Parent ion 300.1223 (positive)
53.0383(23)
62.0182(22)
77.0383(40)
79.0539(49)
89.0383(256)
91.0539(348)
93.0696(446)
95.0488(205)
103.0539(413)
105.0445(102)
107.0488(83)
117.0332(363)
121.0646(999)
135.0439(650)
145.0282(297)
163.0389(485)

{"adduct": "[M+H]+", "neutral_mass": "299.1158", "formula": "C17H17NO4", "precursor_ion": "C17H18NO4+", "rdbe": "10", "class": "Phenylpropanoids and polyketides > Cinnamic acids and derivatives", "name": "n-trans-caffeoyltyramine", "smiles": "c1cc(O)ccc1CCNC(=O)C=Cc1ccc(O)c(O)c1", "reported_from": "Lycium chinense, Limoniastrum guyonianum, Ceratostigma willmottianum, Annona montana and others", "instrument": "Orbitrap ID-X", "collision_energy": "NCE 60%"}
